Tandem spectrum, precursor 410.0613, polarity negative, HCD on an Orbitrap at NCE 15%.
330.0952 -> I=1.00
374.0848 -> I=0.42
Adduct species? [M+Cl]-
What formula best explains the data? C14H21N3O5S2
What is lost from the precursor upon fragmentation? ClH (hydrogen chloride) to 374.0848
Resolved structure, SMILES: CCNC(=O)CN1CCN(S(=O)(=O)c2cc(C(=O)O)sc2C)CC1
